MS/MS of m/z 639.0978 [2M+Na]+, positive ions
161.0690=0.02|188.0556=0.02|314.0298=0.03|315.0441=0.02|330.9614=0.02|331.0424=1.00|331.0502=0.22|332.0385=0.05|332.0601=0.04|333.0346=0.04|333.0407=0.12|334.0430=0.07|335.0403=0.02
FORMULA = C12H12ClF3N2O2
GROUPS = amide; methoxy; pyridine; trifluoromethyl; aryl chloride
SMILES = COC1(C)CC1NC(=O)c1ncc(C(F)(F)F)cc1Cl
INSTRUMENT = Bruker timsTOF Pro 2
COLLISION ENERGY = 20/40/60 eV combined
CCS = 239.3
